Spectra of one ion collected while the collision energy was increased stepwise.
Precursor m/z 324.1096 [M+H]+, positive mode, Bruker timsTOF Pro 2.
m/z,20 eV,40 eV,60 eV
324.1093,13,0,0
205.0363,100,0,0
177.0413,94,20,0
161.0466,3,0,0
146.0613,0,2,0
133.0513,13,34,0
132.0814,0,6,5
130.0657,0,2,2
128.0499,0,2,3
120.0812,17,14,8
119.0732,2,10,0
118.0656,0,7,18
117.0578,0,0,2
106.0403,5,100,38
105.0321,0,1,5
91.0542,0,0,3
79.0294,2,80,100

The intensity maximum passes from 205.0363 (C8H5N4O3+) at low energy to 79.0294 (C4H3N2+) at high energy.
1. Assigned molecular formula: C16H13N5O3
2. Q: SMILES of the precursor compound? O=C(Cn1c(-c2ncccn2)noc1=O)N1CCc2ccccc21
